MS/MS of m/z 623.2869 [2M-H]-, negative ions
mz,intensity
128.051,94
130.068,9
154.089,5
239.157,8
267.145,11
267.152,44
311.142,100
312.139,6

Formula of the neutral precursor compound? C18H20N2O3
SMILES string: O=C(O)CCC1CCCCN1C(=O)c1nccc2ccccc12
MS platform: Bruker timsTOF Pro 2
Which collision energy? 60 eV
Collision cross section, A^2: 239.5
